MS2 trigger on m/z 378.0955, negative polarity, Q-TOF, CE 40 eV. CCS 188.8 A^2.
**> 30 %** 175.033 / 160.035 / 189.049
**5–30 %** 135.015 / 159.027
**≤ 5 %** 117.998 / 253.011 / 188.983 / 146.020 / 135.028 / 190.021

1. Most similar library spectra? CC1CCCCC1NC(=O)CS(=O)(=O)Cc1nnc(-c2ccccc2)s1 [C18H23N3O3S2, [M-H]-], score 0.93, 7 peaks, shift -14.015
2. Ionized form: [M-H]-
3. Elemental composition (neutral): C17H21N3O3S2
4. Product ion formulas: 253.011 C10H9N2O2S2-; 175.033 C9H7N2S-; 117.998 C3H4NO2S-
5. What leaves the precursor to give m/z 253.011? C7H11NO
6. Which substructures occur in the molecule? amide, sulfone, benzene ring
7. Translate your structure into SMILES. O=C(CS(=O)(=O)Cc1nnc(-c2ccccc2)s1)NC1CCCCC1
